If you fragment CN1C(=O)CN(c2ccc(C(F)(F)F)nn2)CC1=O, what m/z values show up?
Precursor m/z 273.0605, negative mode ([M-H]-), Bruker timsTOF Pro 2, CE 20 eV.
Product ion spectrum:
**major (over 30%)** 125.0350 [C5H5N2O2-] 175.0129 182.0421 201.0137 230.0534 [C9H7F3N3O-] 273.0600 [C10H8F3N4O2-]
**moderate (5 to 30%)** 173.0323 [C7H4F3N2-] 188.0327 199.0098 204.0674
**minor (up to 5%)** 62.0433 73.0257 161.0479
Collision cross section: 177.8
